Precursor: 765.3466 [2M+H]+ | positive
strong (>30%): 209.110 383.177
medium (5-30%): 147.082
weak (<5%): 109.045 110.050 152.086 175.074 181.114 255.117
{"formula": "C22H23FN2O3", "groups": "amide, lactam, phenol, benzene ring, piperazine, aryl fluoride", "name": "1-[(3-fluorophenyl)methyl]-4-(5-hydroxy-1,2,3,4-tetrahydronaphthalene-1-carbonyl)piperazin-2-one", "smiles": "O=C(C1CCCc2c(O)cccc21)N1CCN(Cc2cccc(F)c2)C(=O)C1", "instrument": "Bruker timsTOF Pro 2", "collision_energy": "stepped 20/40/60 eV", "ccs": "260.7"}
